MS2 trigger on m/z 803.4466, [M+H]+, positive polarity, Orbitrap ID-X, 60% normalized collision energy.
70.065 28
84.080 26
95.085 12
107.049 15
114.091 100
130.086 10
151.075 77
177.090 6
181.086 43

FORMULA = C46H62N2O10
FRAGMENTS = 181.086 C10H13O3+; 151.075 C9H11O2+; 114.091 C6H12NO+
SMILES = COc1ccc(CCC(OC(=O)C2CCCCN2C(=O)C(c2cc(OC)c(OC)c(OC)c2)C2CCCCC2)c2cccc(OCCN3CCOCC3)c2)cc1OC
NAME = SAFit2
